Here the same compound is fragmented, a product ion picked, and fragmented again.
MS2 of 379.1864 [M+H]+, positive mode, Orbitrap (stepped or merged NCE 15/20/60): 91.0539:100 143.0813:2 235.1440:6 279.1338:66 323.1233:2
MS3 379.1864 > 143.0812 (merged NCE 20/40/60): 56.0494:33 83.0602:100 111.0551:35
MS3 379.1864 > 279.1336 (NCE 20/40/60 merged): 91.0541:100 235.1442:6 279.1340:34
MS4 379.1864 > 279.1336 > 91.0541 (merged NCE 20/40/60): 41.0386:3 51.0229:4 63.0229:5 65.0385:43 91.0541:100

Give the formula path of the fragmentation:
C19H27N2O6+ -(C13H16O4)-> C6H11N2O2+
C19H27N2O6+ -(C5H8O2)-> C14H19N2O4+ -(C7H12N2O4)-> C7H7+
1. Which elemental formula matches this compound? C19H26N2O6
2. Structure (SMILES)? COC(=O)C1CC(NC(=O)OC(C)(C)C)CN1C(=O)OCc1ccccc1
